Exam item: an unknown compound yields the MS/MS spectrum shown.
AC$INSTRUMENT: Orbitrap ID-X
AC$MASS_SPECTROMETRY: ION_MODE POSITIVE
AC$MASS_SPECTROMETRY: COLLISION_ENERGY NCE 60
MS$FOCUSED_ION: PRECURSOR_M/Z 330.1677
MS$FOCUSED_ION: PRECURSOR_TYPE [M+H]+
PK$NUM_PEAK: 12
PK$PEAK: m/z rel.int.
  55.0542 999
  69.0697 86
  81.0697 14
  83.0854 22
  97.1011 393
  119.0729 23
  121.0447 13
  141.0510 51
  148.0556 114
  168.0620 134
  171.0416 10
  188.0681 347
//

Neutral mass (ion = [M+H]+): 330.1677 - 1.0073 = 329.1604 Da.
5 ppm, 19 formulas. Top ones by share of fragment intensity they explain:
C17H22F3NO2 +0.5 ppm, 100%
C12H28FN3O2S2 -0.8 ppm, 93%
C11H24FN3O7 +1.8 ppm, 93%
C15H27N3OS2 +2.6 ppm, 94%
The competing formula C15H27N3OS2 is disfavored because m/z 171.0416, explained by C17H22F3NO2 as C9H6F3+, is not a subformula ion of it.
Note: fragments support C17H22F3NO2 best. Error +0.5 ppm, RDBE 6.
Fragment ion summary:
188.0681 C9H9F3N+, loss of C8H14O2
168.0620 C9H8F2N+, loss of C8H15FO2
141.0510 C8H7F2+, loss of C9H16FNO2
97.1011 C7H13+, loss of C10H10F3NO2
69.0697 C5H9+, loss of C12H14F3NO2
55.0542 C4H7+, loss of C13H16F3NO2
The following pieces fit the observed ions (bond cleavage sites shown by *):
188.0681 *NCC(*)c1ccc(C(F)(F)F)cc1
97.1011 *CC1CCCCC1
69.0697 *CCCCC*
Identified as O=C(CC1CCCCC1)NCC(O)c1ccc(C(F)(F)F)cc1 (molecular formula C17H22F3NO2).
Stereoisomers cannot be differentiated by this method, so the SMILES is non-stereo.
